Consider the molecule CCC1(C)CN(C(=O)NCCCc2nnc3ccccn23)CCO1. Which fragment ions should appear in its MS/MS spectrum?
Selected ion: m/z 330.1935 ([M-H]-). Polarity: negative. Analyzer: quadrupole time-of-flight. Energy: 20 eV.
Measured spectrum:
-----
98.097,4 C6H12N-
122.061,14 C7H8NO-
175.100,5 C9H11N4-
201.079,100 C10H9N4O-
219.115,3
330.195,63 C17H24N5O2-
-----
Collision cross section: 183.3
